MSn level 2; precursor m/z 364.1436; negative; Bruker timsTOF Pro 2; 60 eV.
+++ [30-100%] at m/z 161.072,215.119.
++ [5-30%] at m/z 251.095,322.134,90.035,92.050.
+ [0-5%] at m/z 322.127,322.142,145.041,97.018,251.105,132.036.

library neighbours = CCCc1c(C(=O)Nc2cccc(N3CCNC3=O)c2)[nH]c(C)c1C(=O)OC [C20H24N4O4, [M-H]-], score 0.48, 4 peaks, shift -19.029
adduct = [M-H]-
formula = C18H24ClN3O3
fragments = 322.134 C16H21ClN3O2-, 251.095 C13H16ClN2O-, 215.119 C13H15N2O-, 161.072 C9H9N2O-, 145.041 C8H5N2O-, 92.050 C6H6N-, 90.035 C6H4N-
groups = amide, benzene ring, aryl chloride
smiles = CC(=O)N(C)CC(=O)Nc1ccc(Cl)c(C(=O)NC2CCCCC2)c1
